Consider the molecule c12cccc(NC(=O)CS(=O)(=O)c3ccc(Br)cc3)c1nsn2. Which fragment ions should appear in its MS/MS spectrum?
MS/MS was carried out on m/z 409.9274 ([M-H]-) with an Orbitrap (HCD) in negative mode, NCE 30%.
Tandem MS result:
# m/z,Relative
63.962,2
78.918,15
150.012,5
232.927,44
258.906,100
